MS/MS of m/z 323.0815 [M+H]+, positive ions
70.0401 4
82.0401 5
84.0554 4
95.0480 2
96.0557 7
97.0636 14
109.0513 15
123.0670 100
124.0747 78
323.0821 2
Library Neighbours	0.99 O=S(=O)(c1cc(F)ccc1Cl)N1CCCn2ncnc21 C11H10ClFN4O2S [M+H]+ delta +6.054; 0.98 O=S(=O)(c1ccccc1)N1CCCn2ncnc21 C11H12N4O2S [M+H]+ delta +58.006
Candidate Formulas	C9H17ClF2N2O6 (-0.3 ppm), C13H14N4O4S (+2.0 ppm), C18H11FN2O3 (-3.6 ppm), C10H12F2N4O6 (+5.4 ppm), C12H17Cl2FN4O (-6.6 ppm); 85 CHNOPSFCl formulas within 10 ppm
Formula	C13H14N4O4S
Smiles	COC(=O)c1ccc(S(=O)(=O)N2CCCn3ncnc32)cc1
Name	methyl 4-{4H,5H,6H,7H-[1,2,4]triazolo[1,5-a]pyrimidine-4-sulfonyl}benzoate
Instrument	Bruker timsTOF Pro 2
Collision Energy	40 eV
Ccs	171.0
